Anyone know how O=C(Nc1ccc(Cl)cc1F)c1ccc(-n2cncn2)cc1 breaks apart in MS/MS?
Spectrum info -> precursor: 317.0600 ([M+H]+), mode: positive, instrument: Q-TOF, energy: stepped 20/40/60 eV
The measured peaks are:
76.0308(6)
91.0422(6)
104.0262(7)
117.0452(5)
118.0531(9)
119.0601(6)
144.0018(7)
145.0640(75)
172.0511(5)
317.0604(100)
Collision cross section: 185.7
